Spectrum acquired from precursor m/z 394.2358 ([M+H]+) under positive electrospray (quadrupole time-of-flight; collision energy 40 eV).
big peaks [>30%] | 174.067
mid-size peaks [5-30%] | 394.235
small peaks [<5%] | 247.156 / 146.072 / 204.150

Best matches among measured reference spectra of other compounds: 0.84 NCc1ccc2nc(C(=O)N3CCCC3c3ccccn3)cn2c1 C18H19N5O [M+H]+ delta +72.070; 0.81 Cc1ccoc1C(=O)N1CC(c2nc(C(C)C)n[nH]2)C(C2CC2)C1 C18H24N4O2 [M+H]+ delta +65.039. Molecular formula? C21H27N7O. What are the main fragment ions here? 247.156 C13H19N4O+; 174.067 C9H8N3O+; 146.072 C8H8N3+. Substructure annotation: amide, pyridine, piperidine, pyrazole. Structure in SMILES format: Cc1nn(C)c2ncc(C(=O)N3CCCC(c4nnc5n4CCCCC5)C3)cc12.
